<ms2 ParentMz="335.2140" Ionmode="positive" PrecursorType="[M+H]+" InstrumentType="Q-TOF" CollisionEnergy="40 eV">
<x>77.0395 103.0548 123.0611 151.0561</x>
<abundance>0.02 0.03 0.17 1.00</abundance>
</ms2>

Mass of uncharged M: 334.2057. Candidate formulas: C12H27FN8S (+1.1 ppm), C19H27FN2O2 (+3.2 ppm), C14H30N4O3S (+8.6 ppm); 21 CHNOPSFCl formulas within 10 ppm. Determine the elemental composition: C19H27FN2O2. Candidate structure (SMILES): Cc1cc(C(=O)N2CCC(C3CC(N)CCO3)CC2)cc(C)c1F. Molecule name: 2-[1-(4-fluoro-3,5-dimethylbenzoyl)piperidin-4-yl]oxan-4-amine.
